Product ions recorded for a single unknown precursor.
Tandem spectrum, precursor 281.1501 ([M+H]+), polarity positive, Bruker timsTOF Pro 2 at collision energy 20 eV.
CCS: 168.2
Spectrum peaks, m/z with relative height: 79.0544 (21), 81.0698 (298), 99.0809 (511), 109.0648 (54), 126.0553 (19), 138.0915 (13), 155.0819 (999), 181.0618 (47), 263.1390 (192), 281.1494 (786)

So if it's [M+H]+, the molecule itself is 281.1501 - 1.0073 = 280.1428 Da.
Entry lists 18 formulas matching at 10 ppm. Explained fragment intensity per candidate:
C14H20N2O4 +1.8 ppm, 98%
C12H22F2N2OS +2.6 ppm, 51%
C8H21N6O3P +5.5 ppm, 100%
Tie-break: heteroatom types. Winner C14H20N2O4 (+1.8 ppm, RDBE 6); runner-up C8H21N6O3P needs more element kinds.
Interpreting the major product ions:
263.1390 C14H19N2O3+, loss of water (H2O)
181.0618 C8H9N2O3+, loss of C6H12O
155.0819 C7H11N2O2+, loss of C7H10O2
109.0648 C7H9O+, loss of C7H12N2O3
99.0809 C6H11O+, loss of C8H10N2O3
81.0698 C6H9+, loss of C8H12N2O4
Here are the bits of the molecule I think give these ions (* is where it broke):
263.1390 *Cc1cc(C2CN(C(=O)C3CCC(C)(C)O3)C2)no1
181.0618 *C(=O)N1CC(c2cc(CO)on2)C1
155.0819 *N1CC(c2cc(CO)on2)C1
99.0809 *C1CCC(C)(C)O1
Best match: CC1(C)CCC(C(=O)N2CC(c3cc(CO)on3)C2)O1 [C14H20N2O4]
Why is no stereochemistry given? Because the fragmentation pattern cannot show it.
